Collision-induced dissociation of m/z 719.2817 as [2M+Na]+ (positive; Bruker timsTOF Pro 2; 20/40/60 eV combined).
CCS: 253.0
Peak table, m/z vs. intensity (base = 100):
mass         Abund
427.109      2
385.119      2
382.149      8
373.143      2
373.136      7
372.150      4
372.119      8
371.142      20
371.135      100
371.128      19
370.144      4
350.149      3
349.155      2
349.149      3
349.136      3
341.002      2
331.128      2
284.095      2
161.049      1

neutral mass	348.1461
formula	C16H20F4N2O2
name	2,2,2-trifluoro-N-[4-(4-fluorophenyl)-1-(3-hydroxypropyl)piperidin-3-yl]acetamide
smiles	O=C(NC1CN(CCCO)CCC1c1ccc(F)cc1)C(F)(F)F
